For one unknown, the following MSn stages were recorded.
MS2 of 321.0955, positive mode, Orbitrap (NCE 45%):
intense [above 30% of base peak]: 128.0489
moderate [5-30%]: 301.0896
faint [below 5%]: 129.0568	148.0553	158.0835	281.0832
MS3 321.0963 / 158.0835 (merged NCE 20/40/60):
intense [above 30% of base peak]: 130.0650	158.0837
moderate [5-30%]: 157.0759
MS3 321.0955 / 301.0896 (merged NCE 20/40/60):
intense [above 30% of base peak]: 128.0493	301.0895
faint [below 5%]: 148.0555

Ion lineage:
C15H12F3N4O+, minus FH gives C15H11F2N4O+
1. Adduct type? [M+H]+
2. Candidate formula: C15H11F3N4O
3. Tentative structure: N(C(=O)c1ccc2ncccc2c1)c1cn(C)nc1C(F)(F)F
